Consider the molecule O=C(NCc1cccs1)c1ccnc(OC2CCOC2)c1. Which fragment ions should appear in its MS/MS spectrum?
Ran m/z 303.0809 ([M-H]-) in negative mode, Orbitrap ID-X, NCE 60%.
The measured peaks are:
41.9980, 37 CNO-
82.9955, 100 C4H3S-
93.0214, 89 C5H3NO-
94.0292, 72 C5H4NO-
96.0084, 14
106.0656, 14 C7H8N-
109.0163, 14
